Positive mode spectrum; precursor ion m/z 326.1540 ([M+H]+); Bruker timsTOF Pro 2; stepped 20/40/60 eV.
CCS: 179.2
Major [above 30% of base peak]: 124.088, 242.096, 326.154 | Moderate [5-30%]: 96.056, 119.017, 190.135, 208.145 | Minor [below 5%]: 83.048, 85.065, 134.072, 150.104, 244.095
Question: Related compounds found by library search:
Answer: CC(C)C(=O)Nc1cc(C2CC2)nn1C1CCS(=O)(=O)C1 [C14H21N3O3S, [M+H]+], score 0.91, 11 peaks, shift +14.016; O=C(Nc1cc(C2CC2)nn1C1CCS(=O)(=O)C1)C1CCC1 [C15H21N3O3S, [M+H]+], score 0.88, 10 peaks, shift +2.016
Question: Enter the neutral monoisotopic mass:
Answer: 325.1460
Question: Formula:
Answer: C15H23N3O3S
Question: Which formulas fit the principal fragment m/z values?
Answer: 242.096 C10H16N3O2S+, 124.088 C6H10N3+, 119.017 C4H7O2S+
Question: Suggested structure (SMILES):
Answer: CC(C)CC(=O)Nc1cc(C2CC2)nn1C1CCS(=O)(=O)C1
